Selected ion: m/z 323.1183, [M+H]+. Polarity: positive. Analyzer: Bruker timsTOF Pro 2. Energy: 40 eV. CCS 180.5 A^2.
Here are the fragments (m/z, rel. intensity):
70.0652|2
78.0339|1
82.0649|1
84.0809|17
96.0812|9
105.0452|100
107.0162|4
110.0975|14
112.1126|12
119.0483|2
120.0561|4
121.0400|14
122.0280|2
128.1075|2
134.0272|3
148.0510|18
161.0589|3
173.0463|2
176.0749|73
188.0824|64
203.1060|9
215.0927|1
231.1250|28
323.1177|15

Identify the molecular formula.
C14H18N4O3S
Structural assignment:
CC(C)C(c1nc(-c2ccncc2)no1)N1CCCS1(=O)=O
